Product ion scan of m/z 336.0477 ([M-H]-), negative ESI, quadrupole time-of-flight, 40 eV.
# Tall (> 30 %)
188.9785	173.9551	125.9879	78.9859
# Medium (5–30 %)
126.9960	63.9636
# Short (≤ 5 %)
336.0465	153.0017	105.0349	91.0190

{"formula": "C16H16ClNO3S", "smiles": "CCc1cccc(NC(=O)c2ccc(Cl)c(S(C)(=O)=O)c2)c1", "name": "4-chloro-N-(3-ethylphenyl)-3-methanesulfonylbenzamide"}
